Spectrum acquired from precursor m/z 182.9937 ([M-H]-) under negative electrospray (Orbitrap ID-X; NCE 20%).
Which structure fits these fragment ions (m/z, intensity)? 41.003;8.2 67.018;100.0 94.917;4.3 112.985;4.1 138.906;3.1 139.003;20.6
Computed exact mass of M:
184.0008
Elemental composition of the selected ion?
C7H3O6-
Base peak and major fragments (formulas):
139.003 C6H3O4-; 67.018 C4H3O-
What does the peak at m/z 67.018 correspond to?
C4H3O-
Which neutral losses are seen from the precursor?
CO2 (carbon dioxide) to 139.003
Empirical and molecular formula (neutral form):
C7H4O6
In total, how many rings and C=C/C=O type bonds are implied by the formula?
6
To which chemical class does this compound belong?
Pyrans / Pyranones and derivatives
Which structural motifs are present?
carboxylic acid
Structure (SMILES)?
O=C(O)c1cc(=O)cc(C(=O)O)o1
What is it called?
Chelidonic acid
Natural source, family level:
Papaveraceae
